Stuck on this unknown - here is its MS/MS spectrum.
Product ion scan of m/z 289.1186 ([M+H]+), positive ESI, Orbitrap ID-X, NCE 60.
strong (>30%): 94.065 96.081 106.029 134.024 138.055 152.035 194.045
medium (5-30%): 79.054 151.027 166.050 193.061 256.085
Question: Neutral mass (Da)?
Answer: 288.1110
Question: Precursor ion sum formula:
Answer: C15H17N2O4+
Question: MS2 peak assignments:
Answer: 194.045 C9H8NO4+; 138.055 C7H8NO2+; 134.024 C7H4NO2+; 106.029 C6H4NO+; 94.065 C6H8N+
Question: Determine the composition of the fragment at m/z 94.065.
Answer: C6H8N+
Question: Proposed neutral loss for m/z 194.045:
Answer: C6H9N
Question: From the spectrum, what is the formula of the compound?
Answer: C15H16N2O4
Question: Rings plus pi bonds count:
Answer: 9
Question: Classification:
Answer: Benzodiazepines / 1,4-benzodiazepines
Question: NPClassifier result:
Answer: Alkaloids > Anthranilic acid alkaloids > Benzodiazepine alkaloids
Question: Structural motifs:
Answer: lactam, phenol, methoxy, benzene ring
Question: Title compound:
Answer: Oxotomaymycin
Question: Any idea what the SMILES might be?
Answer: CC=C1CC2C(=O)Nc3cc(O)c(OC)cc3C(=O)N2C1
Question: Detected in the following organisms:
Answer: Streptomyces achromogenes
